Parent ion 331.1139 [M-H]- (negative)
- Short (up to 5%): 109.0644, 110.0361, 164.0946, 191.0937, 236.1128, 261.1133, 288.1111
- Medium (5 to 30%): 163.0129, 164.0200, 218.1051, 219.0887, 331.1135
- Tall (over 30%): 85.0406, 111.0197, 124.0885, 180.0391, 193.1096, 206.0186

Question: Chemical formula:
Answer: C12H15F3N6O2
Question: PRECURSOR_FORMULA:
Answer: C12H14F3N6O2-
Question: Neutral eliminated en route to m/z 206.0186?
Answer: C6H11N3
Question: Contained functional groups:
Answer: urea, pyrazole, trifluoromethyl
Question: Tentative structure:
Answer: CCc1cc(NC(=O)NC(C)c2nc(C(F)(F)F)no2)n(C)n1
Question: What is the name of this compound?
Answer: 3-(3-ethyl-1-methyl-1H-pyrazol-5-yl)-1-{1-[3-(trifluoromethyl)-1,2,4-oxadiazol-5-yl]ethyl}urea
Question: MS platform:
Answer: Bruker timsTOF Pro 2
Question: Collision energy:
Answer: 20 eV
Question: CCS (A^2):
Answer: 176.9
